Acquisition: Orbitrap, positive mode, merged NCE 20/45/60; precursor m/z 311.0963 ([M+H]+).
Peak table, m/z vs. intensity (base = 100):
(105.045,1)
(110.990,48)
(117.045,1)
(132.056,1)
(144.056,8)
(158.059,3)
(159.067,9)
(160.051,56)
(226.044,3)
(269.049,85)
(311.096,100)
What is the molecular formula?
C16H14N4OS
Report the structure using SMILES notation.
CC(C)n1cnc2ccc(-c3noc(-c4cccs4)n3)cc21
What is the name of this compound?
1-(PROPAN-2-YL)-6-[5-(THIOPHEN-2-YL)-1,2,4-OXADIAZOL-3-YL]-1H-1,3-BENZODIAZOLE
